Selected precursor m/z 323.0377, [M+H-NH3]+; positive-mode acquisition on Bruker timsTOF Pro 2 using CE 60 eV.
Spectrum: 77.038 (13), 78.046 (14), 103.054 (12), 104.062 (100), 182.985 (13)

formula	C14H18BrN3O2
smiles	C1CN(C(N)=O)CC1NC(=O)C(C)c1ccc(Br)cc1
